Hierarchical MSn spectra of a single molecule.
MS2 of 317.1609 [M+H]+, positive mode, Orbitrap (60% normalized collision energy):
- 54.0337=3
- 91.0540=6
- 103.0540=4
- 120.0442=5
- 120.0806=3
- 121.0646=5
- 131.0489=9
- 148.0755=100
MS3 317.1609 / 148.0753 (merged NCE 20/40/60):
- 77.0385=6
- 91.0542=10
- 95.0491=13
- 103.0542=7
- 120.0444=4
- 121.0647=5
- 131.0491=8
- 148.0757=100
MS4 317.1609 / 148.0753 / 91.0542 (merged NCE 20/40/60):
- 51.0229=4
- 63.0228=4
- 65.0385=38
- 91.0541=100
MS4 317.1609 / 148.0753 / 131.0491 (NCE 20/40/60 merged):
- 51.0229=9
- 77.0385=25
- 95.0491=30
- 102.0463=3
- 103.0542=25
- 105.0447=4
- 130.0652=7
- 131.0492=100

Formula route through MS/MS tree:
C16H21N4O3+, minus C7H11N3O2 gives C9H10NO+, minus C2H3NO gives C7H7+
C16H21N4O3+, minus C7H11N3O2 gives C9H10NO+, minus H3N gives C9H7O+
FORMULA	C16H20N4O3
SMILES	COCCn1cc(NC(=O)C2NCCOc3ccccc32)cn1
